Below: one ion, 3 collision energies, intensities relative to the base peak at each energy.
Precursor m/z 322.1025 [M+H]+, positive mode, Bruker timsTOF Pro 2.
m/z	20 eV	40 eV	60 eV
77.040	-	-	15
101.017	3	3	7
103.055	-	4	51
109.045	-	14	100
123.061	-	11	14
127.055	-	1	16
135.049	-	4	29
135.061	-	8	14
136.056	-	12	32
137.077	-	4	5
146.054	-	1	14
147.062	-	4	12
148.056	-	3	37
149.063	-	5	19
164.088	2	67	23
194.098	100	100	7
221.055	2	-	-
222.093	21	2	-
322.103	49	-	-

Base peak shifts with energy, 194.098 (C11H13FNO+) first, then 109.045 (C7H6F+) at the top of the ramp.
- Main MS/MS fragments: 222.093 C12H13FNO2+, 194.098 C11H13FNO+, 164.088 C10H11FN+, 148.056 C9H7FN+, 147.062 C10H8F+, 146.054 C10H7F+, 136.056 C8H7FN+, 135.061 C9H8F+
- What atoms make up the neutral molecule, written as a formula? C15H16FN3O2S
- Please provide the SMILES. O=C(CN1CCOC(c2cccc(F)c2)C1)Nc1nccs1
